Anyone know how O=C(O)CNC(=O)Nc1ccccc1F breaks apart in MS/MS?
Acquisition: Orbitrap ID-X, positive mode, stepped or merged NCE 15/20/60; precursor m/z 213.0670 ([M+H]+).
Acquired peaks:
• Masse 76.039 Int. 100
• Masse 83.029 Int. 7
• Masse 90.034 Int. 5
• Masse 110.040 Int. 10
• Masse 138.035 Int. 2
